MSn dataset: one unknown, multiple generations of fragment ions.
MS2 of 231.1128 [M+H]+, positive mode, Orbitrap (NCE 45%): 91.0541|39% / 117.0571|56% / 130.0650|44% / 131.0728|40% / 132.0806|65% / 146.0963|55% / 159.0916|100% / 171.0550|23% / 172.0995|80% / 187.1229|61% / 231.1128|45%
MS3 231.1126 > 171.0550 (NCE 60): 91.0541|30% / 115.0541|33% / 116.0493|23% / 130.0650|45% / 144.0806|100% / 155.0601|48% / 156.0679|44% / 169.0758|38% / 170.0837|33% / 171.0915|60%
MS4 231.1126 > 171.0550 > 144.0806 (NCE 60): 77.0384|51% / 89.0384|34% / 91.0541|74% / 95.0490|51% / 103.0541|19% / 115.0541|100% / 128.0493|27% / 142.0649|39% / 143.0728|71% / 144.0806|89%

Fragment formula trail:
C13H15N2O2+ -(C3H8O)-> C10H7N2O+
Question: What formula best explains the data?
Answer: C13H14N2O2
Question: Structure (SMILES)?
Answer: c1nn(-c2ccc(C)cc2)c(CC)c1C(=O)O
